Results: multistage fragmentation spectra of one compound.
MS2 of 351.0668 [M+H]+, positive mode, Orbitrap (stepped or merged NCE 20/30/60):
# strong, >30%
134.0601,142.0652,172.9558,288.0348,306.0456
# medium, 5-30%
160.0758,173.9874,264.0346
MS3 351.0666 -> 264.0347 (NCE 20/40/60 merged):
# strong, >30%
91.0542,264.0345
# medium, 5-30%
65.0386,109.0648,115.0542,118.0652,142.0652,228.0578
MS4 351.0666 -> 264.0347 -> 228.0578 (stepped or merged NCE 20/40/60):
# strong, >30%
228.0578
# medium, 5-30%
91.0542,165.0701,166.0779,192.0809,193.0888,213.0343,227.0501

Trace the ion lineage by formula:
C17H17Cl2N2O2+ -(C3H5NO2)-> C14H12Cl2N+ -(ClH)-> C14H11ClN+
Deduce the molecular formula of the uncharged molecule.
C17H16Cl2N2O2
Likely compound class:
Organic oxygen compounds > Organooxygen compounds > Carbonyl compounds
Name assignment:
loviride
Elucidated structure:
CC(=O)c1ccc(C)cc1NC(C(N)=O)c1c(Cl)cccc1Cl
